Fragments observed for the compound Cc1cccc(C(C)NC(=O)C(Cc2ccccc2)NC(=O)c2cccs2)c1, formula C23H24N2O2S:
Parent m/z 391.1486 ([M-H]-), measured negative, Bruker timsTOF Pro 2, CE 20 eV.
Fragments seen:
s over 30% at m/z 264.1398 [C18H18NO-]	307.1459 [C19H19N2O2-]	391.1488 [C23H23N2O2S-].
m 5 to 30% at m/z 126.0019 [C5H4NOS-]	216.0913 [C12H12N2O2-].
w up to 5% at m/z 188.0593 [C10H8N2O2-]	300.0937 [C16H16N2O2S-].
Ion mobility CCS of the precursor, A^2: 198.8
